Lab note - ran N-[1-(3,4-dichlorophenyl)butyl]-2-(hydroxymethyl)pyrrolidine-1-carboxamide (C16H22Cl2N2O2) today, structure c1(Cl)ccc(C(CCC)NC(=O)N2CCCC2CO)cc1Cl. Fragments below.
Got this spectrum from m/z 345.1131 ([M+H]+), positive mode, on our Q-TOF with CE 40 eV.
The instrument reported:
M/Z = 67.0545,84.0810,85.0649,102.0917,158.9767
Int. = 0.04,0.47,0.06,1.00,0.57
